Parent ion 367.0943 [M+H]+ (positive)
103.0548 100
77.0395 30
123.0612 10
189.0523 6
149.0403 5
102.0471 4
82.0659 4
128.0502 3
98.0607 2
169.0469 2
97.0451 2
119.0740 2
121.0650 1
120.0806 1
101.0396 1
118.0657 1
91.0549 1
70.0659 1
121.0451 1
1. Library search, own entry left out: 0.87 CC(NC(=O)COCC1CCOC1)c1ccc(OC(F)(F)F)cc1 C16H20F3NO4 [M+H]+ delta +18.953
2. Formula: C14H17F3N2O4S
3. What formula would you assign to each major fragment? 189.0523 C9H8F3O+; 103.0548 C8H7+; 82.0659 C5H8N+
4. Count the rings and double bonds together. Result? 6
5. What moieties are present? amide, sulfonamide, benzene ring, trifluoromethyl
6. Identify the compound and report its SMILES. CN1CCC(C(=O)NCCc2ccccc2OC(F)(F)F)S1(=O)=O
7. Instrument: Bruker timsTOF Pro 2
8. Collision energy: 60 eV
9. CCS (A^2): 173.8
